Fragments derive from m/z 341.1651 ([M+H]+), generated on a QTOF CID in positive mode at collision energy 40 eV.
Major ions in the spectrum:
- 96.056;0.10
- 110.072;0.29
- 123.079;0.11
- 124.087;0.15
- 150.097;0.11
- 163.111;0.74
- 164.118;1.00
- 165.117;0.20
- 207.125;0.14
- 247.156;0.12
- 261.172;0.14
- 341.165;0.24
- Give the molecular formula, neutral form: C15H24N4O3S
- Structure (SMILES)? Cn1nccc1N1CCCC(NC(=O)C2(S(C)(=O)=O)CCC2)C1
